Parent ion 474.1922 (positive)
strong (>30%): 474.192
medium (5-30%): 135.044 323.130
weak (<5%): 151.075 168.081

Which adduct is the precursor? [M+H]+. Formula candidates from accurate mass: C26H24FN5O3 (-2.9 ppm), C20H38Cl2FN3S2 (-4.0 ppm), C23H28ClN5O4 (+4.1 ppm); 112 CHNOPSFCl formulas within 5 ppm. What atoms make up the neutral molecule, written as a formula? C26H24FN5O3. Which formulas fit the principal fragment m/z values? 323.130 C18H16FN4O+; 135.044 C8H7O2+. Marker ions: 135.044 = methylenedioxybenzyl or methoxybenzoyl. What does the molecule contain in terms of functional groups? amide, benzene ring, piperidine, pyrazole, aryl fluoride. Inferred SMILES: O=C(NCc1ccc2c(c1)OCO2)C1CCCN(c2nccn3nc(-c4ccc(F)cc4)cc23)C1. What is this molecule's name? N-[(2H-1,3-BENZODIOXOL-5-YL)METHYL]-1-[2-(4-FLUOROPHENYL)PYRAZOLO[1,5-A]PYRAZIN-4-YL]PIPERIDINE-3-CARBOXAMIDE. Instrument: Orbitrap ID-X. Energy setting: NCE 20.
